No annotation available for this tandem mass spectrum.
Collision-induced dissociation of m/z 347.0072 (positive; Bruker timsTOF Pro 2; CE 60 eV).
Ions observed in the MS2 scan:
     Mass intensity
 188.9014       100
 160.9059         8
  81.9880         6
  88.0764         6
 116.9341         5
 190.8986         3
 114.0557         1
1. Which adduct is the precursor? [M+H]+
2. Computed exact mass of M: 345.9987
3. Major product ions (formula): 188.9014 C5H2BrOS+, 160.9059 C4H2BrS+, 88.0764 C4H10NO+, 81.9880 C4H2S+
4. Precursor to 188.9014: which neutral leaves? C7H14N2O2
5. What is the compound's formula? C12H15BrN2O3S
6. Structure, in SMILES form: O=C(NCCC(=O)N1CCOCC1)c1cc(Br)cs1
